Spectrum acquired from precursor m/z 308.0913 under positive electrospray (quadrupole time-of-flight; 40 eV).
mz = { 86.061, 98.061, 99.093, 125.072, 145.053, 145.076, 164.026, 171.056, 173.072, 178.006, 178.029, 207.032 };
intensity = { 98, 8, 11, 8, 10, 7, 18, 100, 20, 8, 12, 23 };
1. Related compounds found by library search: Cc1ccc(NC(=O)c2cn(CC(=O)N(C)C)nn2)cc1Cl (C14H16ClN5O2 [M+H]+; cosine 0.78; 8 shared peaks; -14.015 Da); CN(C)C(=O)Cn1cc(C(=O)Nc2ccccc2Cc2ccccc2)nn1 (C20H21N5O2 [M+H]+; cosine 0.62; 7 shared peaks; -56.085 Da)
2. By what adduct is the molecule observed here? [M+H]+
3. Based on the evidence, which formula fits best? C13H14ClN5O2
4. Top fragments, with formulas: 86.061 C4H8NO+
5. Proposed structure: c1c(C(=O)Nc2cccc(Cl)c2)nnn1CC(=O)N(C)C
